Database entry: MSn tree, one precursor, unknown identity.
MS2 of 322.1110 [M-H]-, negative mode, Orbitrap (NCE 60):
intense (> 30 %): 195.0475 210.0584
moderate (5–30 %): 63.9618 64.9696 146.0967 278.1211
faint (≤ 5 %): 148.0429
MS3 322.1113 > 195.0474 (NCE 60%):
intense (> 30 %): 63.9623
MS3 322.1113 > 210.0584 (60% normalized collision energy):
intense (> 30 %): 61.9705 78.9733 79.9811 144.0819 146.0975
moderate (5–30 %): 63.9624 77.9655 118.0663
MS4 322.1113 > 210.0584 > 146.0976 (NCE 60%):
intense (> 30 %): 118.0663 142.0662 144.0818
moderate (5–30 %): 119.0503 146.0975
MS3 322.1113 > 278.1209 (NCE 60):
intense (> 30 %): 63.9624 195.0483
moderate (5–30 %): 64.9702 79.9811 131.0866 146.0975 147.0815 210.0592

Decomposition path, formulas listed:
C16H20NO4S- -(C6H9NO2)-> C10H11O2S-
C16H20NO4S- -(C6H8O2)-> C10H12NO2S-
C16H20NO4S- -(CO2)-> C15H20NO2S-
1. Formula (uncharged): C16H21NO4S
2. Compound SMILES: O=C(O)C1CCN(S(=O)(=O)c2ccc3c(c2)CCCC3)CC1
